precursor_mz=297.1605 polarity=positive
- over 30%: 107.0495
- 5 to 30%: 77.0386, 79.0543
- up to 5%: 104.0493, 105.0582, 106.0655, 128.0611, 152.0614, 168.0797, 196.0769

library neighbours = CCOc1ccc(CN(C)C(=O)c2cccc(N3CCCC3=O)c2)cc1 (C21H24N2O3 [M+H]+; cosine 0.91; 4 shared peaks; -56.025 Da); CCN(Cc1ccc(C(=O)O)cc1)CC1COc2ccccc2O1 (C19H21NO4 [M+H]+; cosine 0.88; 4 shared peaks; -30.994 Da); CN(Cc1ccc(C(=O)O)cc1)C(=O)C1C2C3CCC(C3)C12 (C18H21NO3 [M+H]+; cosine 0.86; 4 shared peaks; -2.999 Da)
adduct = [M+H]+
candidate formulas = C18H20N2O2 (+2.5 ppm), C8H18F2N8O2 (+3.9 ppm), C13H20F4N2O (+6.9 ppm), C11H25FN4S2 (+9.3 ppm); 24 CHNOPSFCl formulas within 10 ppm
formula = C18H20N2O2
diagnostic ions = 107.0495 = hydroxybenzyl, 77.0386 = phenyl
smiles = Cc1ccc(C(=O)NC2CC2)cc1NCc1ccc(O)cc1
instrument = Bruker timsTOF Pro 2
collision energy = 60 eV
ccs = 170.5
